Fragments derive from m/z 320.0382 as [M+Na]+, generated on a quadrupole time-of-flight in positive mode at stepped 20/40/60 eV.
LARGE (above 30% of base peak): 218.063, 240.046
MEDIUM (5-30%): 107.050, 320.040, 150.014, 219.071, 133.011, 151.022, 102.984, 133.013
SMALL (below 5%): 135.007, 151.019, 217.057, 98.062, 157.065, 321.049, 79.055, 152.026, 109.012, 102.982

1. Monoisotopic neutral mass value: 297.0493
2. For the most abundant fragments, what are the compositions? 240.046 C12H11NNaOS+; 219.071 C12H13NOS+; 218.063 C12H12NOS+; 217.057 C12H11NOS+; 102.984 C3H3O2S+
3. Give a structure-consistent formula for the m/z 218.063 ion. C12H12NOS+
4. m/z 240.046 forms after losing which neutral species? CH4O2S
5. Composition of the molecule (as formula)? C13H15NO3S2
6. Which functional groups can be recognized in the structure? phenol, benzene ring, thiazole
7. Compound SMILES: CC(C)(c1nc(-c2ccc(O)cc2)cs1)S(C)(=O)=O
